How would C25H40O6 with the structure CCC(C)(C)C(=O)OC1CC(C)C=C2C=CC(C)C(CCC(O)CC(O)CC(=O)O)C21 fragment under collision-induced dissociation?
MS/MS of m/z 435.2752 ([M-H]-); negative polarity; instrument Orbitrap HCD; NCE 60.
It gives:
Major [>30%]: 115.0766 59.0137. Moderate [5-30%]: 85.0294. Minor [<5%]: 41.0031 43.0187.
